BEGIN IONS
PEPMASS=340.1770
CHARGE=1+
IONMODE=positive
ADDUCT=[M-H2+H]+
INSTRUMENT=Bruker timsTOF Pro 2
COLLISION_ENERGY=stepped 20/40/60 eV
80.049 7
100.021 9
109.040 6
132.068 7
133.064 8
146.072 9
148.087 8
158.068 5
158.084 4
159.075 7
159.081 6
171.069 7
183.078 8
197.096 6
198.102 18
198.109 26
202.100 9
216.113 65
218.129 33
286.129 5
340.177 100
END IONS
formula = C18H23N5O2
fragments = 218.129 C12H16N3O+; 216.113 C12H14N3O+; 198.102 C12H12N3+
smiles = n1oc(C23CCCC2CN(c2nccc(CO)n2)C3)nc1CC1CC1
